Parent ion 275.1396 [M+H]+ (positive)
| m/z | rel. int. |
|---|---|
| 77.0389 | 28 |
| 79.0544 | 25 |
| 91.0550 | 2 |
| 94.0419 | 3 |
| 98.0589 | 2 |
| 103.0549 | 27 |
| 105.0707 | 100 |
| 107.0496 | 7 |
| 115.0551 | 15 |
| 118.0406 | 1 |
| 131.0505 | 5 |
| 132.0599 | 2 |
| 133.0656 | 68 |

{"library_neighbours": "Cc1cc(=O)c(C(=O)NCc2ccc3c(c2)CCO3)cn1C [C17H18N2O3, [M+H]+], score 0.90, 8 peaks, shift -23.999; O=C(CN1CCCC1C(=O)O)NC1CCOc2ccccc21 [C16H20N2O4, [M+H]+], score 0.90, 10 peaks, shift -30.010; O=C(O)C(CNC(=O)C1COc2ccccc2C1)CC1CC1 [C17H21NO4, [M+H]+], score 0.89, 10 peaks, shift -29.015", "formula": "C15H18N2O3", "precursor_ion": "C15H19N2O3+", "fragments": "133.0656 C9H9O+; 131.0505 C9H7O+; 115.0551 C9H7+; 107.0496 C7H7O+; 105.0707 C8H9+; 103.0549 C8H7+; 79.0544 C6H7+; 77.0389 C6H5+", "smiles": "NC(=O)CC1CN(C(=O)C2CCc3cccc(O)c32)C1", "name": "2-[1-(7-hydroxy-2,3-dihydro-1H-indene-1-carbonyl)azetidin-3-yl]acetamide", "instrument": "Bruker timsTOF Pro 2", "collision_energy": "60 eV", "ccs": "163.0"}
